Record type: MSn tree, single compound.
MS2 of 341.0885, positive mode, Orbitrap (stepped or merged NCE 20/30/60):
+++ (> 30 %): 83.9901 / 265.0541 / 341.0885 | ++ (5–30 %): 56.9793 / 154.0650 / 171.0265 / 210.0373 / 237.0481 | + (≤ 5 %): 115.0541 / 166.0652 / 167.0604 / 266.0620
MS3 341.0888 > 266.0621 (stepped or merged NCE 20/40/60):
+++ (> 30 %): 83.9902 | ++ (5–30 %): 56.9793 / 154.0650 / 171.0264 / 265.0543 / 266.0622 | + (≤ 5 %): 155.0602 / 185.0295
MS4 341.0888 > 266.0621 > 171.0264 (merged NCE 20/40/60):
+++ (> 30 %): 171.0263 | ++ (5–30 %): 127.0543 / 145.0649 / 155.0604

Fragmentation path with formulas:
C17H17N4S2+ -(C3H7S)-> C14H10N4S+
1. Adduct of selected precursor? [M+H]+
2. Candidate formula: C17H16N4S2
3. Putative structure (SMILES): CCCSCc1nnc2sc(-c3cccc4ccccc34)nn12
